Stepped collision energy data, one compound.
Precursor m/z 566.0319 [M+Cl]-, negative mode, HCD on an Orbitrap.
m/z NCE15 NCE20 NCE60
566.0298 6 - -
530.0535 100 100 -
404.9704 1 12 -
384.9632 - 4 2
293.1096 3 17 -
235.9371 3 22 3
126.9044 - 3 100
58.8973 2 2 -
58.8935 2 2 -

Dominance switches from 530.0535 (C21H20F3IN3O2-) to 126.9044 (I-) across the collision energy range.
1. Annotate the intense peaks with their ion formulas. 530.0535 C21H20F3IN3O2-, 235.9371 C6H4FIN-, 126.9044 I-
2. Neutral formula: C21H21F3IN3O2
3. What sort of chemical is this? Benzenoids > Benzene and substituted derivatives > Benzoic acids and derivatives
4. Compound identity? Cobimetinib
5. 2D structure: c1(I)ccc(Nc2c(C(=O)N3CC(O)(C4CCCCN4)C3)ccc(F)c2F)c(F)c1
